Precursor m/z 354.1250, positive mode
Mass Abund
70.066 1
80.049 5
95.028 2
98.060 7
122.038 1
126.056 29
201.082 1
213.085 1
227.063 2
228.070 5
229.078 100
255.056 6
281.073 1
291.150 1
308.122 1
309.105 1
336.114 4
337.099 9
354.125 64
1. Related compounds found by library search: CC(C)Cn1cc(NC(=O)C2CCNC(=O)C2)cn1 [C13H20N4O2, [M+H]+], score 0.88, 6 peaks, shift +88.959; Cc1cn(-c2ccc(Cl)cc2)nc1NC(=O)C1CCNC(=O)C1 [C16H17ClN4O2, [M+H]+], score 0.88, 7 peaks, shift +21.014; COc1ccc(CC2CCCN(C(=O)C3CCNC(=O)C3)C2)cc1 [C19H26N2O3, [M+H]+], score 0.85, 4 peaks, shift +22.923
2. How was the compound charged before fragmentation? [M+H]+
3. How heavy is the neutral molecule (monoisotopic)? 353.1176
4. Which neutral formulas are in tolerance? C10H18F2N7O3P (+0.1 ppm), C19H16FN3O3 (+0.4 ppm), C13H22Cl2FN5O (-2.3 ppm), C9H19F4N5O3S (+9.2 ppm); 83 CHNOPSFCl formulas within 10 ppm
5. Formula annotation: C19H16FN3O3
6. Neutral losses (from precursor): H3N (ammonia) to 337.099, H2O (water) to 336.114
7. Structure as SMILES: N(C(=O)C1CCNC(=O)C1)c1ccc2nc(-c3ccc(F)cc3)oc2c1
8. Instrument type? Bruker timsTOF Pro 2
9. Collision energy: 20/40/60 eV combined
10. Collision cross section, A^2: 216.2
